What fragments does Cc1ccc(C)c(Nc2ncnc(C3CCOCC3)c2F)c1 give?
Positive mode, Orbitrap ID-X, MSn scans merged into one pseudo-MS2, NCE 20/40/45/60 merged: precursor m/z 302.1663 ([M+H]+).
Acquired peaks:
{"peakList": [[98.040, 147], [227.098, 76], [233.095, 63], [234.103, 389], [235.110, 172], [255.117, 258], [256.124, 467], [272.156, 165], [284.156, 256], [302.166, 999]]}
